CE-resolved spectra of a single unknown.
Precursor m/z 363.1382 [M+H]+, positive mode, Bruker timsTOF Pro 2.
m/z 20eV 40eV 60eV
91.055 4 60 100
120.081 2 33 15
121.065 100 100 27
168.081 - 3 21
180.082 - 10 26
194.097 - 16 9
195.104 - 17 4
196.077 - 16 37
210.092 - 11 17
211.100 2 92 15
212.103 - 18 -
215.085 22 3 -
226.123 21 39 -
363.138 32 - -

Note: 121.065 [C8H9O+] is the top peak at low CE, replaced by 91.055 [C7H7+] once the energy is high.
Assign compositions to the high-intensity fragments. 226.123 C15H16NO+; 210.092 C14H12NO+; 194.097 C14H12N+; 121.065 C8H9O+; 120.081 C8H10N+; 91.055 C7H7+. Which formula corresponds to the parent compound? C18H22N2O4S. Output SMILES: COc1ccccc1CC(=O)Nc1cc(S(=O)(=O)N(C)C)ccc1C.
